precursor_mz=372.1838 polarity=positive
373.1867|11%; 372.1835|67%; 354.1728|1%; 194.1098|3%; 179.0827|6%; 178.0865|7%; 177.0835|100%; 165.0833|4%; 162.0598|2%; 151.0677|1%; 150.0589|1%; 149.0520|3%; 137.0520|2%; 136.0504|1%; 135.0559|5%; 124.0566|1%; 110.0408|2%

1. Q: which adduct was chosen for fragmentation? [M+H]+
2. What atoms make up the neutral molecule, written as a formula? C19H22FN5O2
3. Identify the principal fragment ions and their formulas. 194.1098 C10H13FN3+; 179.0827 C9H11N2O2+; 177.0835 C10H10FN2+; 165.0833 C9H10FN2+; 149.0520 C8H6FN2+
4. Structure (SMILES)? Cn1c(CCNC(=O)c2n[nH]c3c2CC(C)OC3C)nc2ccc(F)cc21
5. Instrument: Bruker timsTOF Pro 2
6. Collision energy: 20/40/60 eV combined
7. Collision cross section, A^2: 192.9
